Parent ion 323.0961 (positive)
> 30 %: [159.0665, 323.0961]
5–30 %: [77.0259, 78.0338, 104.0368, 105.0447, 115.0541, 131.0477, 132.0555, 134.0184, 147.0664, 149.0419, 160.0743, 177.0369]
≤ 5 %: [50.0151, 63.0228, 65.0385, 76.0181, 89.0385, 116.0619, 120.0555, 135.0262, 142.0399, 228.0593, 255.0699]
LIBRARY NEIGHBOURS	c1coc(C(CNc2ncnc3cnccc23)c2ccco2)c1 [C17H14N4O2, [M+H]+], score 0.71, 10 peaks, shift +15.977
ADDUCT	[M+H]+
CANDIDATE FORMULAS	C17H14N4OS (0.0 ppm), C14H21ClFO3P (-3.9 ppm), C10H11FN10S (+4.8 ppm); 33 CHNOPSFCl formulas within 5 ppm
FORMULA	C17H14N4OS
FRAGMENTS	160.0743 C8H8N4+; 159.0665 C8H7N4+; 132.0555 C7H6N3+
SMILES	c1coc(C(CNc2ncnc3ncccc23)c2ccsc2)c1
INSTRUMENT	Orbitrap ID-X, MSn scans merged into one pseudo-MS2
COLLISION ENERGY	merged NCE 20/40/45/60
